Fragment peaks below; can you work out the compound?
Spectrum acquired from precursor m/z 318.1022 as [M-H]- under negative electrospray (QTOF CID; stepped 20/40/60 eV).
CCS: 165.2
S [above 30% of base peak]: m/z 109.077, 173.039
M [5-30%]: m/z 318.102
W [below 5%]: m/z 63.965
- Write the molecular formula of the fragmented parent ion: C14H16N5O2S-
- Formula: C14H17N5O2S
- Note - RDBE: 9
- Functional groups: aniline nitrogen, sulfonamide, benzene ring, imidazole
- SMILES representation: CCn1cc(S(=O)(=O)Nc2ccc3[nH]c(C)nc3c2)nc1C
